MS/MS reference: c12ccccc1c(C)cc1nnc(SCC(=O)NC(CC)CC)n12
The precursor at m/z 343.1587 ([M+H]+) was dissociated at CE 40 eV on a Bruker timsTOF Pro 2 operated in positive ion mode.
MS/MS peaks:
214.0438	999
142.0660	620
256.0543	348
228.0592	229
216.0452	94
184.0875	77
186.0377	40
90.0015	36
201.0492	26
157.0772	24
255.0699	24
258.0516	23
